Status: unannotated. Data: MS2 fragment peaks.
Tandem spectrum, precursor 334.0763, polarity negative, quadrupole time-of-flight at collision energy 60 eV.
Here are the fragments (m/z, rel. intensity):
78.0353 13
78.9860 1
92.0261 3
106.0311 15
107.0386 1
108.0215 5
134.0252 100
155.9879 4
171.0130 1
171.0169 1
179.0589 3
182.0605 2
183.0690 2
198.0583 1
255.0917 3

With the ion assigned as [M-H]-, the free molecule has mass 334.0763 + 1.0073 = 335.0836.
79 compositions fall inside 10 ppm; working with C16H17NO5S (+2.5 ppm; RDBE 9).
Peak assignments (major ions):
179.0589 C9H9NO3-, loss of C7H7O2S
155.9879 C6H4O3S-, loss of C10H12NO2
134.0252 C7H4NO2-, loss of C9H12O3S
106.0311 C6H4NO-, loss of C10H12O4S
92.0261 C6H4O-, loss of C10H12NO4S
78.0353 C5H4N-, loss of C11H12O5S
The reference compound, COCC(=O)Nc1ccc(Oc2ccc(S(C)(=O)=O)cc2)cc1, has the formula C16H17NO5S.
